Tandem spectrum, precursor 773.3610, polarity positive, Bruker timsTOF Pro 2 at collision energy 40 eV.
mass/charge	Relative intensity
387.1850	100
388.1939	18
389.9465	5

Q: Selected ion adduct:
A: [2M+H]+
Q: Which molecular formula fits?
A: C20H26N4O2S
Q: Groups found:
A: amide; benzene ring; piperidine; thiazole
Q: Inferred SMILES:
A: NC(=O)CC1CCN(C(=O)C2CCN(c3nc4ccccc4s3)CC2)CC1
